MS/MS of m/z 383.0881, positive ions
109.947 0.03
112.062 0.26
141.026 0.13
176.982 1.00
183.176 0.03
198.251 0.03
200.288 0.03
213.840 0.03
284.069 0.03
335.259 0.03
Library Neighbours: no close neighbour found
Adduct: [M+H]+
Candidate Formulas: C12H26Cl2FN2O2PS (-1.4 ppm), C17H16F2N2O4S (+2.5 ppm), C16H15F5O5 (-8.2 ppm), C12H21Cl2N6O2P (-8.5 ppm); 190 CHNOPSFCl formulas within 10 ppm
Formula: C17H16F2N2O4S
Precursor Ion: C17H17F2N2O4S+
Groups: sulfonamide; carbamate; benzene ring; piperazine; aryl fluoride
Smiles: O=C(Oc1ccccc1)N1CCN(S(=O)(=O)c2c(F)cccc2F)CC1
Instrument: Bruker timsTOF Pro 2
Collision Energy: 40 eV
Ccs: 179.8
